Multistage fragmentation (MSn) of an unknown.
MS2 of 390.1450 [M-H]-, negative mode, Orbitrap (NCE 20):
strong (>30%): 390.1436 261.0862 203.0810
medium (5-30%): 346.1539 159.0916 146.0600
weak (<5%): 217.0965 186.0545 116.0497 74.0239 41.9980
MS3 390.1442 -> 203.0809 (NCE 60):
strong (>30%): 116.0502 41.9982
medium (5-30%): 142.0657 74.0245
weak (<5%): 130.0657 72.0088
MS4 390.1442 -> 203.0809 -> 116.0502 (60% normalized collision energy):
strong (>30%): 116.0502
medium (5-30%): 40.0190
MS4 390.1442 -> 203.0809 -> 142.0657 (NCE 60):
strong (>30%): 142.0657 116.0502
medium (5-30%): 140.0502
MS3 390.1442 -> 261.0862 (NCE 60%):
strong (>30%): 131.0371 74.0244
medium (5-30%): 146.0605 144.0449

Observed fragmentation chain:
C22H20N3O4- -(C9H7N)-> C13H13N2O4-
What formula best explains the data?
C22H21N3O4
Class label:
Carboxylic acids and derivatives
Structure, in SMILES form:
COc1ccc2c(ccn2CC(=O)NC(Cc2c[nH]c3ccccc23)C(=O)O)c1
